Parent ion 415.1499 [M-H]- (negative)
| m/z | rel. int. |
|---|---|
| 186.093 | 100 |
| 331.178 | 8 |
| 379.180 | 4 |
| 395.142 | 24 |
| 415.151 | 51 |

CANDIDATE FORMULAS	C22H25FN2O3S (+0.4 ppm), C17H28F4N2OS2 (-1.8 ppm), C21H30ClFO3S (-4.0 ppm), C22H20N6O3 (-6.0 ppm), C11H23ClF2N10O3 (-9.5 ppm); 169 CHNOPSFCl formulas within 10 ppm
FORMULA	C22H25FN2O3S
SMILES	c12cccc(S(=O)(=O)NC)c1CCN(C(=O)C1(c3ccccc3F)CCCC1)C2
INSTRUMENT	Bruker timsTOF Pro 2
COLLISION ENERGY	20 eV
CCS	201.6
